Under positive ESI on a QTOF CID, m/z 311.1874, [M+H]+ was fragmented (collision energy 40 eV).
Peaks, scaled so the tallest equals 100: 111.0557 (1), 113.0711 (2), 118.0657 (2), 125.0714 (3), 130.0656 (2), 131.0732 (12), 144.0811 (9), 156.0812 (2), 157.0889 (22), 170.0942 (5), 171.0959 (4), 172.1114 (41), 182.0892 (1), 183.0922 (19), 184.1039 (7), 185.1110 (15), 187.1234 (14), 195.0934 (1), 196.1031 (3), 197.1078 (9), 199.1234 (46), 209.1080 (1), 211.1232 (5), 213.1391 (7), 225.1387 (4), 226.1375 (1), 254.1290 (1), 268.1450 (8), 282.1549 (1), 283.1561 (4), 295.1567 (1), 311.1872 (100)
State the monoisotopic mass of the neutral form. 310.1794. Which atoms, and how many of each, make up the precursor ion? C18H23N4O+. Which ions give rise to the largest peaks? 199.1234 C13H15N2+, 172.1114 C12H14N+, 157.0889 C11H11N+. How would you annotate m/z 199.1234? C13H15N2+. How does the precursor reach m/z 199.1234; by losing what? C5H8N2O. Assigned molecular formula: C18H22N4O. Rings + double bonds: 10. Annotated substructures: aniline nitrogen; urea; benzene ring; pyridine; piperazine. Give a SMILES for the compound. CCc1c(C)nc2ccccc2c1N1CCN2C(=O)NCC2C1.
